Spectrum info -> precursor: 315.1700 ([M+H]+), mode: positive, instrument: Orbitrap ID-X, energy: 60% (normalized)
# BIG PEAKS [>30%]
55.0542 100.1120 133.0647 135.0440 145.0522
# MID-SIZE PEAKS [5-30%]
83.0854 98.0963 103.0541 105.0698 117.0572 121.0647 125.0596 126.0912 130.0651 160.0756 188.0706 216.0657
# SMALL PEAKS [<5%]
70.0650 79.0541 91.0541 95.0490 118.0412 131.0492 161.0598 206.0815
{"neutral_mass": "314.1630", "precursor_ion": "C18H23N2O3+", "fragments": "160.0756 C10H10NO+; 145.0522 C9H7NO+; 100.1120 C6H14N+; 83.0854 C6H11+; 55.0542 C4H7+", "formula": "C18H22N2O3", "rdbe": "9", "groups": "amide; methoxy; benzene ring; piperidine", "smiles": "COc1cccc(-c2cc(CC(=O)N3CCCCC3C)no2)c1"}
